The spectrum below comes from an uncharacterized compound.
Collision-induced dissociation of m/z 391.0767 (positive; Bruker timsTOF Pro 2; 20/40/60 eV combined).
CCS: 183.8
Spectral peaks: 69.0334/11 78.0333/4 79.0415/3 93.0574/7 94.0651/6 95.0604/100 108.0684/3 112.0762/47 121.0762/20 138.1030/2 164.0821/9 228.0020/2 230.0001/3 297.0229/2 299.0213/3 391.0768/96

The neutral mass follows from [M+H]+ as 391.0767 - 1.0073 = 390.0694 Da.
The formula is C17H19BrN4O2 (+0.7 ppm, RDBE 10).
Annotated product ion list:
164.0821 C8H10N3O+, loss of C9H10BrNO
121.0762 C7H9N2+, loss of C10H11BrN2O2
112.0762 C6H10NO+, loss of C11H10BrN3O
95.0604 C5H7N2+, loss of C12H13BrN2O2
94.0651 C6H8N+, loss of C11H12BrN3O2
93.0574 C6H7N+, loss of C11H13BrN3O2
79.0415 C5H5N+, loss of C12H15BrN3O2
78.0333 C5H4N+, loss of C12H16BrN3O2
69.0334 C4H5O+, loss of C13H15BrN4O
Bond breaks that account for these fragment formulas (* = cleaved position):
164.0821 *C(=O)NCCNc1ccncc1
121.0762 *CCNc1ccncc1
95.0604 *Nc1ccncc1
79.0415 *c1ccncc1
The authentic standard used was rac-(2R,3R)-2-(5-bromopyridin-3-yl)-N-{2-[(pyridin-4-yl)amino]ethyl}oxolane-3-carboxamide, C17H19BrN4O2, SMILES O=C(NCCNc1ccncc1)C1CCOC1c1cncc(Br)c1.
